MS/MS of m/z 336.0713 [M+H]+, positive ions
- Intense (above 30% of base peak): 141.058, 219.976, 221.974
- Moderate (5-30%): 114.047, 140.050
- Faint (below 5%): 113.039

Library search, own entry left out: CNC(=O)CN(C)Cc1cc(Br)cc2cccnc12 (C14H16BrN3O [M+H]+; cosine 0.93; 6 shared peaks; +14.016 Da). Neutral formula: C15H18BrN3O. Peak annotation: 219.976 C10H7BrN+, 141.058 C10H7N+, 140.050 C10H6N+. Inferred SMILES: CCC(C)(NCc1cc(Br)cc2cccnc12)C(N)=O. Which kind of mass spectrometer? Bruker timsTOF Pro 2. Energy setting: 60 eV. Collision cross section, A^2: 166.6.
